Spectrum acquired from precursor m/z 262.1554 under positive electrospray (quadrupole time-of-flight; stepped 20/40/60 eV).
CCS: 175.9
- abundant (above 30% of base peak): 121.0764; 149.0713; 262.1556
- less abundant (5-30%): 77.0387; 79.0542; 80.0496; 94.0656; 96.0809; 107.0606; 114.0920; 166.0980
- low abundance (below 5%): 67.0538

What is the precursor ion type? [M+H]+
Precursor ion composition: C14H20N3O2+
Which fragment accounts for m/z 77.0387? C6H5+
Identify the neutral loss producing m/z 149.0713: C6H11NO
Which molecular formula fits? C14H19N3O2
Molecular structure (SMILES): Cn1cc(C2CC2C(=O)NC2CC3CCC2O3)cn1
